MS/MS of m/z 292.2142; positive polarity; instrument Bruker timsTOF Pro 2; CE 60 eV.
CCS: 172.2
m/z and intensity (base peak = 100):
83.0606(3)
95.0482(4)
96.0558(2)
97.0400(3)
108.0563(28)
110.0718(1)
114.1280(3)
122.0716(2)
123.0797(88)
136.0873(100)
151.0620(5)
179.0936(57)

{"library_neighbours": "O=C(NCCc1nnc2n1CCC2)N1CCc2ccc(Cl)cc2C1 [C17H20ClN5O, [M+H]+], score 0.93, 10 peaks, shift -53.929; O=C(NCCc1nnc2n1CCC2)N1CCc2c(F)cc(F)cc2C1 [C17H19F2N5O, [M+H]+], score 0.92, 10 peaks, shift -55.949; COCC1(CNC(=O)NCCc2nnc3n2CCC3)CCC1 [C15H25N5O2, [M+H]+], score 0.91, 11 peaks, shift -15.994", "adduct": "[M+H]+", "formula": "C15H25N5O", "fragments": "179.0936 C8H11N4O+; 151.0620 C6H7N4O+; 136.0873 C7H10N3+; 123.0797 C8H11O+; 108.0563 C5H6N3+; 97.0400 C4H5N2O+; 95.0482 C6H7O+; 83.0606 C4H7N2+", "groups": "urea, long alkyl chain", "smiles": "O=C(NCCc1nnc2n1CCC2)N1CCCCCCC1", "name": "N-(2-{5H,6H,7H-pyrrolo[2,1-c][1,2,4]triazol-3-yl}ethyl)azocane-1-carboxamide"}
